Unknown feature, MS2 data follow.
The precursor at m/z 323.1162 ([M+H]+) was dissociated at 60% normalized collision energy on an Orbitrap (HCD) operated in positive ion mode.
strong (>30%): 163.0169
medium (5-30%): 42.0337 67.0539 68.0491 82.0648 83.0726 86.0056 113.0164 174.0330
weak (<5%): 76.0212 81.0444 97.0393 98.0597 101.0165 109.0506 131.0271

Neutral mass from [M+H]+: 323.1162 - 1.0073 = 322.1089 Da.
The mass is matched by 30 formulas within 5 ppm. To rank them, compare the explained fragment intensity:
C14H18N4O3S -3.2 ppm, 100%
C12H20F2N4S2 -2.6 ppm, 90%
C12H12F2N8O -4.0 ppm, 87%
C14H15F5N2O -4.8 ppm, 85%
C14H15FN4O4 +3.7 ppm, 81%
C14H18N4O3S explains m/z 98.0597 as C5H8NO+, a fragment for which C12H20F2N4S2 has no subformula.
The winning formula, C14H18N4O3S, shows a -3.2 ppm deviation and RDBE 8.
Breaking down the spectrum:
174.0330 C5H8N3O2S+, loss of C9H11NO
83.0726 C5H9N+, loss of C9H10N3O3S
82.0648 C5H8N+, loss of C9H11N3O3S
68.0491 C4H6N+, loss of C10H13N3O3S
42.0337 C2H4N+, loss of C12H15N3O3S
Substructures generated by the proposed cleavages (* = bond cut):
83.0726 *C1CCCN(*)C1
82.0648 *C1CCCN(*)C1
Candidate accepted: Cn1cnc(S(=O)(=O)N2CCCC(Oc3ccncc3)C2)c1, C14H18N4O3S.
